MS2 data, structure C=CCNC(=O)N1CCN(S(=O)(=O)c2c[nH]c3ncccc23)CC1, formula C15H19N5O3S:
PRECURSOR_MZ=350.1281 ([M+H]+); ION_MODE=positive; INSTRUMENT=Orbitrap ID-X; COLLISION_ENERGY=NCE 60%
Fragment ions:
44.0493 (16, C2H6N+), 56.0493 (24, C3H6N+), 57.0571 (5, C3H7N+), 58.0649 (5, C3H8N+), 83.0601 (10, C4H7N2+), 85.0758 (56, C4H9N2+), 86.0836 (8, C4H10N2+), 87.0914 (56, C4H11N2+), 117.0445 (28, C7H5N2+), 118.0524 (3, C7H6N2+), 119.0602 (46, C7H7N2+), 133.0395 (100), 145.0396 (25), 160.0870 (5), 181.0068 (17, C7H5N2O2S+), 203.1295 (3)
